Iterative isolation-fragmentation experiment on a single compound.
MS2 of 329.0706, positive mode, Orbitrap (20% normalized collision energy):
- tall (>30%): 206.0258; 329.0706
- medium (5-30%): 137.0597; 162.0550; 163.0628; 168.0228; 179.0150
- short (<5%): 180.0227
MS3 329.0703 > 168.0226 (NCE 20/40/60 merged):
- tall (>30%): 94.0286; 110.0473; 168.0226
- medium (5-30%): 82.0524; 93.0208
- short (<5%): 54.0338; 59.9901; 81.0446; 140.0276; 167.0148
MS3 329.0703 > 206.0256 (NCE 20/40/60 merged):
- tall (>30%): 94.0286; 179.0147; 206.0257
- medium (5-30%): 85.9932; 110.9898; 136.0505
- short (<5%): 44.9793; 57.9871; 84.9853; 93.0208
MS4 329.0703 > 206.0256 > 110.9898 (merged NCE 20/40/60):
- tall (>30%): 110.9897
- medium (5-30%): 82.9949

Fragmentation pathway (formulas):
C15H13N4O3S+ -(C7H7O2)-> C8H6N4OS+
Question: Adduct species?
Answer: [M+H]+
Question: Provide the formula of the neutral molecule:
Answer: C15H12N4O3S
Question: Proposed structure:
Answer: COc1cccc(OCc2nn3c(-c4ccco4)nnc3s2)c1
